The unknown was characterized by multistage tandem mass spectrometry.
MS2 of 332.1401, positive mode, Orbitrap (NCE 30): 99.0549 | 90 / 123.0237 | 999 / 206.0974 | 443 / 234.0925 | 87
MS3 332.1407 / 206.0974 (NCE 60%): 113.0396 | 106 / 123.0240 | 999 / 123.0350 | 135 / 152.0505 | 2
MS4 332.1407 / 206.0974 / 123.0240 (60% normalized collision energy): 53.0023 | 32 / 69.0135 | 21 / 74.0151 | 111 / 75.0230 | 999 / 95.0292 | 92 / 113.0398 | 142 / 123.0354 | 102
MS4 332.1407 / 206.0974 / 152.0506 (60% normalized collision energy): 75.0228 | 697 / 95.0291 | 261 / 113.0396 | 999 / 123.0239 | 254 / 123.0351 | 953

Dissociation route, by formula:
C17H19FN3O3+, minus C5H6N2O2 gives C12H13FNO+, minus C5H9N gives C7H4FO+
C17H19FN3O3+, minus C5H6N2O2 gives C12H13FNO+, minus C4H6 gives C8H7FNO+
In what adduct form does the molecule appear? [M+H]+
Proposed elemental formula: C17H18FN3O3
SMILES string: Cc1cc(NC(=O)C2CCN(C(=O)c3ccccc3F)CC2)no1
Best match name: 1-(2-fluorobenzoyl)-N-(5-methyl-1,2-oxazol-3-yl)piperidine-4-carboxamide
